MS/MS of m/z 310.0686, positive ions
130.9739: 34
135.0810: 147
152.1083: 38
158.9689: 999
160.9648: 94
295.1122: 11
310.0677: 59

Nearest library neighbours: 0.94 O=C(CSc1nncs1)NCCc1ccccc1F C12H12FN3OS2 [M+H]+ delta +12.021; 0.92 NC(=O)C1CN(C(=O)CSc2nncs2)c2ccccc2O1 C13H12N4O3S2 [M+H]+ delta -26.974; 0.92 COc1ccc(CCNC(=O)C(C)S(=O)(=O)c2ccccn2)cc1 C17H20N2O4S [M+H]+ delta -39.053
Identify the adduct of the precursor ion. [M+H]+
Neutral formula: C13H15N3O2S2
Resolved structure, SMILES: COc1ccc(CCNC(=O)CSc2nncs2)cc1
Instrument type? Bruker timsTOF Pro 2
Collision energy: 20 eV
Collision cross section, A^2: 164.2
